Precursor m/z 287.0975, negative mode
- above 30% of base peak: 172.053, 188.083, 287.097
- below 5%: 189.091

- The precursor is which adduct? [M-H]-
- Top-ranked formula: C14H16N4OS
- Tentative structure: CN(C)c1ccc(C(=O)Nc2nnc(C3CC3)s2)cc1
- Instrument: Bruker timsTOF Pro 2
- Which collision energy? stepped 20/40/60 eV
- CCS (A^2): 176.3
